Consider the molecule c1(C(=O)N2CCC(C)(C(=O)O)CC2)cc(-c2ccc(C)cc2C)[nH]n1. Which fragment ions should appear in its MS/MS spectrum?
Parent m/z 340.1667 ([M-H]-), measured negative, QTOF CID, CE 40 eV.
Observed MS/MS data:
strong (>30%): 296.1777 [C18H22N3O-]
medium (5-30%): 130.0669 142.0876 [C7H12NO2-] 165.1032 171.0930 [C11H11N2-] 294.1622 [C18H20N3O-]
weak (<5%): 199.0870 [C12H11N2O-] 340.1669 [C19H22N3O3-]
